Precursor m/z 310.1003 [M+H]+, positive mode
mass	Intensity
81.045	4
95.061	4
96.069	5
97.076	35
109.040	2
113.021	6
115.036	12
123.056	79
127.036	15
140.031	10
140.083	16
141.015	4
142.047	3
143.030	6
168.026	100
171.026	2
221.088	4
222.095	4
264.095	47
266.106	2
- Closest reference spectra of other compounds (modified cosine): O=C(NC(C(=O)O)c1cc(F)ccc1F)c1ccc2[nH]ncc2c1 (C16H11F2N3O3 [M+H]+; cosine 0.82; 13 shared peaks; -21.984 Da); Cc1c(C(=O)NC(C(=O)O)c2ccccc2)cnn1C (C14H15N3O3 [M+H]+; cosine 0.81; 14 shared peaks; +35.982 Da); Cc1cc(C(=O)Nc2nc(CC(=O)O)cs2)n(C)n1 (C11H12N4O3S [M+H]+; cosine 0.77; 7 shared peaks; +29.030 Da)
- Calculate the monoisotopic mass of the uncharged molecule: 309.0925
- Which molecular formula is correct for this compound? C14H13F2N3O3
- What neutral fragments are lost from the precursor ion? CH2O2 (formic acid (or H2O + CO)) to 264.095
- What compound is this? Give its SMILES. Cc1cc(C(=O)NC(C(=O)O)c2ccc(F)c(F)c2)n(C)n1
- Which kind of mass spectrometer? Bruker timsTOF Pro 2
- Collision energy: 40 eV
- Collision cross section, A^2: 175.1
